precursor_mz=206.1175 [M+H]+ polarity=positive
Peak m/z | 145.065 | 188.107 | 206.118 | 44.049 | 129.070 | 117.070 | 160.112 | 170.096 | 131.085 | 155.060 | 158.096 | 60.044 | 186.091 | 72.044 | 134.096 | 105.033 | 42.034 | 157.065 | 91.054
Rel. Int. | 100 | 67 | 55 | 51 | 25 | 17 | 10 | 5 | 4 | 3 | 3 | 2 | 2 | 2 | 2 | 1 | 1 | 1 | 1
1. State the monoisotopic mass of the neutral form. 205.1103
2. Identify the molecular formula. C12H15NO2
3. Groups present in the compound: carboxylic acid, tertiary amine, benzene ring, pyrrolidine
4. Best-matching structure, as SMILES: CN1CC(C(=O)O)C(c2ccccc2)C1
5. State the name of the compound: 1-methyl-4-phenylpyrrolidine-3-carboxylic acid
6. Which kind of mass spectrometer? Orbitrap ID-X
7. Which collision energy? NCE 30
